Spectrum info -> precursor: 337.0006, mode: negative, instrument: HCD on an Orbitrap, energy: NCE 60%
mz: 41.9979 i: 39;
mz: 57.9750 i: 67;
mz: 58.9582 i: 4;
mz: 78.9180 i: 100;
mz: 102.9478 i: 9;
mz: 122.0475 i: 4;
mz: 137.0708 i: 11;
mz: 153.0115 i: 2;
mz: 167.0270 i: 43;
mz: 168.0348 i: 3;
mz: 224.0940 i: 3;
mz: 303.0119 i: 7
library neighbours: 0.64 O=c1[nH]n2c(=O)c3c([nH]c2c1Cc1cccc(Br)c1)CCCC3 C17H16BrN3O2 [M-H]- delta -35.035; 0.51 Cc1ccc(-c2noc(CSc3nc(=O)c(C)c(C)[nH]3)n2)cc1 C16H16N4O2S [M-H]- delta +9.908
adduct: [M-H]-
neutral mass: 338.0088
formula: C14H15BrN2OS
fragments: 167.0270 C7H7N2OS-; 137.0708 C7H9N2O-; 122.0475 C6H6N2O-; 78.9180 Br-; 41.9979 CNO-
smiles: CCc1c(C)[nH]c(SCc2ccc(Br)cc2)nc1=O
